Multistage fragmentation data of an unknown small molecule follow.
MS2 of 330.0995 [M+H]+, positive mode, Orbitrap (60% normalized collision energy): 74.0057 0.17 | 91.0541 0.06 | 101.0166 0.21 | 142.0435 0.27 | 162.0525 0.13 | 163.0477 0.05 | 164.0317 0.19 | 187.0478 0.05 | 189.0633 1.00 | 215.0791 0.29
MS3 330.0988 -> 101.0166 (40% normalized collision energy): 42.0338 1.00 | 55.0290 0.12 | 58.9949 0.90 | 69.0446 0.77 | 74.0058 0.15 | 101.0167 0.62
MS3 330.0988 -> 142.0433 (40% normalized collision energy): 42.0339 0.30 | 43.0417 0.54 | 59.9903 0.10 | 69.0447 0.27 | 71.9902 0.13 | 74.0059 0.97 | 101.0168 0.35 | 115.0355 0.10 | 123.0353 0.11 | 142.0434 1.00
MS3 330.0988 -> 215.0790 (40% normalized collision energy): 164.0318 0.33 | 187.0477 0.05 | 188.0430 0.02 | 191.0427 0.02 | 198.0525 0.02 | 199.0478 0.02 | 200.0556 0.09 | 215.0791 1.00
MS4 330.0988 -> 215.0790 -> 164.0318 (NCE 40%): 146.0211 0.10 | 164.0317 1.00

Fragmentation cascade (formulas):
C13H15F3N5S+ -(C10H10F3N3)-> C3H5N2S+
C13H15F3N5S+ -(C8H7F3N2)-> C5H8N3S+
C13H15F3N5S+ -(C3H5N3S)-> C10H10F3N2+ -(CH6FN)-> C9H4F2N+
FORMULA	C13H14F3N5S
SMILES	Cc1nsc(N2CCN(c3ccc(C(F)(F)F)cn3)CC2)n1
